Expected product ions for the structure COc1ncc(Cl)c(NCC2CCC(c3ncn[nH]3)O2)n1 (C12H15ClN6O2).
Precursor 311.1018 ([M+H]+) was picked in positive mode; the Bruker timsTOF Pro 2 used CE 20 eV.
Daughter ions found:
84.056 23
148.087 92
152.082 31
166.098 825
228.054 420
232.119 29
242.070 45
268.096 24
293.092 34
294.081 21
311.102 999
Ion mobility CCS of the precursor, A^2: 166.4
